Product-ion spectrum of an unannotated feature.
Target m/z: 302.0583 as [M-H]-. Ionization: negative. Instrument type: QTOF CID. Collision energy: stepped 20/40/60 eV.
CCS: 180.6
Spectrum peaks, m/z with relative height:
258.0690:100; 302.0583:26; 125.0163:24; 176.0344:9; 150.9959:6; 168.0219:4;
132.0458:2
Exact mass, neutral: 303.0662. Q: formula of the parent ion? C16H13ClNO3-. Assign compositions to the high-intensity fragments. 258.0690 C15H13ClNO-; 176.0344 C9H6NO3-; 125.0163 C7H6Cl-. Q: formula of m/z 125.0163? C7H6Cl-. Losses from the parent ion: CO2 (carbon dioxide) to 258.0690. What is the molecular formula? C16H14ClNO3. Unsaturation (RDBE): 10. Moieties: carboxylic acid, amide, benzene ring, aryl chloride. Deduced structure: c1(Cl)ccc(CC(=O)Nc2cccc(C(=O)O)c2C)cc1.
